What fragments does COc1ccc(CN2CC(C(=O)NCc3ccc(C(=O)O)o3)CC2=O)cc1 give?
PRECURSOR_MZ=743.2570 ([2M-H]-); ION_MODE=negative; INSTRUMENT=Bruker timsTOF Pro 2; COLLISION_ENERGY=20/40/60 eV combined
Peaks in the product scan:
178.0509 (26), 247.1093 (6), 327.1347 (79), 371.1255 (100), 743.2592 (8)
